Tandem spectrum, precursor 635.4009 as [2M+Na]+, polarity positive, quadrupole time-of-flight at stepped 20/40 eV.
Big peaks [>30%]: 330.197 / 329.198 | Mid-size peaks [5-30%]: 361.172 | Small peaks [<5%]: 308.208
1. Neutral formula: C16H26N4O2
2. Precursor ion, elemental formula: C32H52N8NaO4+
